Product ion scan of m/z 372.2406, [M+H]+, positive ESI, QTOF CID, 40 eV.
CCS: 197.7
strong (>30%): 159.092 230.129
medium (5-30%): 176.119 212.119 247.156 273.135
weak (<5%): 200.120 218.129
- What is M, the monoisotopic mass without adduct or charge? 371.2321
- Precursor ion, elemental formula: C20H30N5O2+
- Can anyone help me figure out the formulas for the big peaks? 273.135 C14H17N4O2+; 230.129 C13H16N3O+; 212.119 C13H14N3+; 176.119 C10H14N3+; 159.092 C10H11N2+
- Fragment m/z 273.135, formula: C14H17N4O2+
- What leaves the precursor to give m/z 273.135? C6H13N
- Based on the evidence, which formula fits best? C20H29N5O2
- Rings/DBs: 9
- What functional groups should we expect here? amide, urea, benzene ring, imidazole
- Translate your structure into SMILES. O=C(CCNC(=O)NC1CCCCC1)NCCCc1nc2ccccc2[nH]1
